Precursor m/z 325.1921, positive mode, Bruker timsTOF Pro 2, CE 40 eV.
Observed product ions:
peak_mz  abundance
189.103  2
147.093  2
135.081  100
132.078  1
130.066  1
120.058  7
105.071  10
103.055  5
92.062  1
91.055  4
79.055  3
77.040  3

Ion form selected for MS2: [M+H]+
Formula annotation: C20H24N2O2
Identify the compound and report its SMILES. COc1cc(CN2CCc3c(cccc3NC(C)=O)C2)ccc1C
